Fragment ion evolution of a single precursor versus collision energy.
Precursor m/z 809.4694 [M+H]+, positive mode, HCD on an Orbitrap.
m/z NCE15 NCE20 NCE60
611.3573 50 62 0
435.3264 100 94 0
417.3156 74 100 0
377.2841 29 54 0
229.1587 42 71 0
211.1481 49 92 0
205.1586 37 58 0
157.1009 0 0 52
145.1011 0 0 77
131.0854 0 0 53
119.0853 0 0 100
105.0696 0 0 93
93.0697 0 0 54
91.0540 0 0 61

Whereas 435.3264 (C30H43O2+) is the most intense fragment under gentle conditions, 119.0853 (C9H11+) prevails under harsh ones.
1. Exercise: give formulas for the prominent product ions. 611.3573 C36H51O8+, 435.3264 C30H43O2+, 229.1587 C16H21O+, 211.1481 C16H19+, 205.1586 C14H21O+, 157.1009 C12H13+, 145.1011 C11H13+, 131.0854 C10H11+
2. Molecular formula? C43H68O14
3. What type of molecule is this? Prenol lipids / Terpene glycosides
4. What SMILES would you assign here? CC12CCC(OC3OC(C(=O)O)C(O)C(O)C3O)C(C)(CO)C1CCC1(C)C2CC=C2C3CC(C)(C)C(OC(=O)C(C)CC)C(O)C3(COC(C)=O)C(O)CC21C
5. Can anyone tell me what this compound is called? Gymnemic acid II
